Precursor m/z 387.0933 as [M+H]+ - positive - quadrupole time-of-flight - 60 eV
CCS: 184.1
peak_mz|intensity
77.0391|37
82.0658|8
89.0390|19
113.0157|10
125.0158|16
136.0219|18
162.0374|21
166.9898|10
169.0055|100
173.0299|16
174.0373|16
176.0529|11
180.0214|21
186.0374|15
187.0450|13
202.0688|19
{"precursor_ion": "C20H20ClN2O2S+", "diagnostic_ions": "125.0158 = chlorobenzyl; 77.0391 = phenyl", "formula": "C20H19ClN2O2S", "groups": "carboxylic acid; tertiary amine; benzene ring; piperidine; thiazole; aryl chloride", "smiles": "O=C(O)c1cccc(Cl)c1CN1CCC(c2nc3ccccc3s2)CC1", "name": "2-{[4-(1,3-benzothiazol-2-yl)piperidin-1-yl]methyl}-3-chlorobenzoic acid"}
